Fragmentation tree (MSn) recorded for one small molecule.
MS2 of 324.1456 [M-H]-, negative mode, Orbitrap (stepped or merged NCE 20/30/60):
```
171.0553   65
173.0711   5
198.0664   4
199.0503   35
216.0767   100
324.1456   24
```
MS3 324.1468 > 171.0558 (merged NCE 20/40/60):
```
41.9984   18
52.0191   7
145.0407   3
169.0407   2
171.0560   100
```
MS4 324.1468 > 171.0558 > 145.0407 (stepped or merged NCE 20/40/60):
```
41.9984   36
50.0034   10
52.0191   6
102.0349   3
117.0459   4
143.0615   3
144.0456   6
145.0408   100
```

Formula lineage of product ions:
C17H18N5O2- -(C7H11N3O)-> C10H7N2O- -(C2H2)-> C8H5N2O-
- From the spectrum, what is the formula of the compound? C17H19N5O2
- Structure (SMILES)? Cc1n[nH]c(C)c1CNC(=O)CCc1nc(=O)c2ccccc2[nH]1
